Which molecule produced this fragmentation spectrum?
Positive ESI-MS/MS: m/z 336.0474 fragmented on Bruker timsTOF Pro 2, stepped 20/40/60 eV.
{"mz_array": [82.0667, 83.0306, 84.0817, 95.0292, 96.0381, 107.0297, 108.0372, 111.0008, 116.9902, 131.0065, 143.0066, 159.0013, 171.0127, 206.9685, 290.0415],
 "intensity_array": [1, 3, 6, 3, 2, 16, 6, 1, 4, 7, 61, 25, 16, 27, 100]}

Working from [M+H]+: M = 336.0474 - 1.0073 = 335.0401 Da.
96 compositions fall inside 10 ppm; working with C13H15ClFNO4S (+2.1 ppm; RDBE 6).
Assign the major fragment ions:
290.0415 C12H14ClFNO2S+, loss of formic acid (or H2O + CO) (CH2O2)
206.9685 C7H5ClFO2S+, loss of C6H11NO2
143.0066 C7H5ClF+, loss of C6H11NO4S
131.0065 C6H5ClF+, loss of C7H11NO4S
107.0297 C7H4F+, loss of C6H12ClNO4S
Likely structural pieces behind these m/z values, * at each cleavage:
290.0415 *C1CCCCN1S(=O)(=O)c1cc(C)c(F)cc1Cl
206.9685 *S(=O)(=O)c1cc(C)c(F)cc1Cl
143.0066 *c1cc(C)c(F)cc1Cl
131.0065 *c1cc(*)c(Cl)cc1F
Final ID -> Cc1cc(S(=O)(=O)N2CCCCC2C(=O)O)c(Cl)cc1F | C13H15ClFNO4S
